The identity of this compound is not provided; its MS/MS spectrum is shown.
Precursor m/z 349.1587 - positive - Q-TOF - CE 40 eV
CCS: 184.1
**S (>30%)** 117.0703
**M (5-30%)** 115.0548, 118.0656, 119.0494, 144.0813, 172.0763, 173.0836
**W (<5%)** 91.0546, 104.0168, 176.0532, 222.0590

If [M+H]+ is correct, the neutral compound is 349.1587 - 1.0073 = 348.1514 Da.
Accurate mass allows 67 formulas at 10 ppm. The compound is C18H24N2O3S (+1.9 ppm, 8 rings plus double bonds).
With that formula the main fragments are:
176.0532 C10H10NS+, loss of C8H15NO3
173.0836 C11H11NO+, loss of C7H14NO2S
172.0763 C11H10NO+, loss of C7H15NO2S
144.0813 C10H10N+, loss of C8H15NO3S
118.0656 C8H8N+, loss of C10H17NO3S
104.0168 C3H6NOS+, loss of C15H19NO2
91.0546 C7H7+, loss of C11H18N2O3S
Annotated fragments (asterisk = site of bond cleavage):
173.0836 *Cc1coc(-c2ccc(C)cc2)n1
172.0763 *Cc1coc(-c2ccc(C)cc2)n1
91.0546 *c1ccc(C)cc1
All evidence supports C18H24N2O3S with the connectivity Cc1ccc(-c2nc(CS(=O)C(C)C(=O)NC(C)(C)C)co2)cc1.
